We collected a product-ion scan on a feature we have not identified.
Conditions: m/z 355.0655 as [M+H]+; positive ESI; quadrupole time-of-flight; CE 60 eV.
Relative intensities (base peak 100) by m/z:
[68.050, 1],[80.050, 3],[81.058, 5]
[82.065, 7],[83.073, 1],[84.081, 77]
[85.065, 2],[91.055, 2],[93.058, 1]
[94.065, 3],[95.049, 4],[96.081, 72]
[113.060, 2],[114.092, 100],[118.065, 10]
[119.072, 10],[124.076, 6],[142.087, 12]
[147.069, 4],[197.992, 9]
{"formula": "C15H19BrN2O3", "smiles": "Cc1ccc(NC(=O)CN2CCCC2(C)C(=O)O)c(Br)c1"}
